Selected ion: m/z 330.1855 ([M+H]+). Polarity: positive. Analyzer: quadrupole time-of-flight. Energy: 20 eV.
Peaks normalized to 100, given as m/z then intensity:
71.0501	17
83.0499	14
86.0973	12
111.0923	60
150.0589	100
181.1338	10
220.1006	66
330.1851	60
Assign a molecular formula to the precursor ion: C15H28N3O3S+. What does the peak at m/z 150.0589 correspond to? C5H12NO2S+. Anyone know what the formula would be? C15H27N3O3S. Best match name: 2-methyl-N-{[(2S,3R)-2-(1,3,5-trimethyl-1H-pyrazol-4-yl)oxolan-3-yl]methyl}propane-1-sulfonamide. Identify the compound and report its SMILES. Cc1nn(C)c(C)c1C1OCCC1CNS(=O)(=O)CC(C)C.
